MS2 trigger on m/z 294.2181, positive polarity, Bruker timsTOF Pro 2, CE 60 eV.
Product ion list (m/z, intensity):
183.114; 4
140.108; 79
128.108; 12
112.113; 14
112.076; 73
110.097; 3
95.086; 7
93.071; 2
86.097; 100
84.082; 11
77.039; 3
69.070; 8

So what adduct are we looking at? [M+H]+. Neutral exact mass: 293.2103. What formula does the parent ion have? C16H28N3O2+. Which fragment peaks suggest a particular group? 84.082 = tetrahydropyridinium (piperidine type), 69.070 = prenyl cation. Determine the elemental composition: C16H27N3O2. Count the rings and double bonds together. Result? 5. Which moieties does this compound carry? amide, urea, piperidine. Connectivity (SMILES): O=C(NCCC(=O)N1CCCCC1)NCCC1=CCCC1.
